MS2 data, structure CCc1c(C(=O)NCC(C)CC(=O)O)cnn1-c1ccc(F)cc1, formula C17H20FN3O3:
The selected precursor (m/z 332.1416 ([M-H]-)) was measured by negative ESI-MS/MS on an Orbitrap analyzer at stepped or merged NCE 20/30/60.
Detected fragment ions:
ABUNDANT [above 30% of base peak]: 110.0407,189.0832,332.1419
LESS ABUNDANT [5-30%]: 41.9981,78.0344,134.0405,185.0515,232.0891,288.1528
LOW ABUNDANCE [below 5%]: 80.0374,95.0608,155.0611,162.0719,174.0590,187.0680,314.1335
